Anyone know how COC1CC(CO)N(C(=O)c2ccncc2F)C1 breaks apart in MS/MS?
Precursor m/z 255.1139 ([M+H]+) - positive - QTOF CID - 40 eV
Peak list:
76.0184: 63 (C5H2N+) / 82.0655: 30 (C5H8N+) / 96.0248: 504 (C5H3FN+) / 98.0402: 311 (C5H5FN+) / 124.0198: 1000 (C6H3FNO+) / 137.0514: 33 (C7H6FN2+) / 157.0764: 27 (C10H9N2+) / 189.1032: 34
